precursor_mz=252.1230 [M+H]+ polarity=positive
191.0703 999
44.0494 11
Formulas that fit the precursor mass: C13H17NO4 (-0.1 ppm), C11H19F2NOS (+0.7 ppm), C8H18ClN5O2 (+3.3 ppm), C7H18N5O3P (+4.0 ppm), C10H18FNO5 (-4.7 ppm). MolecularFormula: C13H17NO4. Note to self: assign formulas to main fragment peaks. 191.0703 C11H11O3+. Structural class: Benzene and substituted derivatives / Benzoic acids and derivatives. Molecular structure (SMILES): C=CCc1cc(OC)c(O)c(C(=O)NCCO)c1. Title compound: Alibendol. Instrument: Orbitrap ID-X. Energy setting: NCE 30%.
